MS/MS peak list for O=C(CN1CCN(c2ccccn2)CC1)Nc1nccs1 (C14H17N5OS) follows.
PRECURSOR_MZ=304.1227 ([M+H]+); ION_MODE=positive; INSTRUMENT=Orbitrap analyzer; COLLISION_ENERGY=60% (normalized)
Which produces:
s 30-100% at m/z 121.076	147.091.
m 5-30% at m/z 82.065	95.060	96.044	119.060	176.118.
w 0-5% at m/z 145.076.
